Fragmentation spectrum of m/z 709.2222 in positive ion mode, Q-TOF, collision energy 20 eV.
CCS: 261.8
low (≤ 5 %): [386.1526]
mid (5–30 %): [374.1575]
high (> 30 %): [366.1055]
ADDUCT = [2M+Na]+
NEUTRAL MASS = 343.1168
FORMULA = C17H17N3O5
FRAGMENTS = 366.1055 C17H17N3NaO5+
